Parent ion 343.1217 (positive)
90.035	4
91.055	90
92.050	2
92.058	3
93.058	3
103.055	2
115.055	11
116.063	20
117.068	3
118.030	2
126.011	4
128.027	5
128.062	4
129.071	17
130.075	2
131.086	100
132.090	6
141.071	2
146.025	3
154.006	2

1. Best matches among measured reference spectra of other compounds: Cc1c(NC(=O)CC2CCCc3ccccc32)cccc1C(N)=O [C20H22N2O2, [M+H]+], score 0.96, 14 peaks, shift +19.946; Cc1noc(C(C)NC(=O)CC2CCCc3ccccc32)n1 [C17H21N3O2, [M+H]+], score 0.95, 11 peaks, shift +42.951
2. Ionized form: [M+H]+
3. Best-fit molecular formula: C19H19ClN2O2
4. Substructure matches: amide; benzene ring; aryl chloride
5. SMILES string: CNC(=O)c1ccc(Cl)c(NC(=O)C2CCCc3ccccc32)c1
6. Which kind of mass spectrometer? Bruker timsTOF Pro 2
7. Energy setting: 60 eV
8. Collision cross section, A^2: 185.1
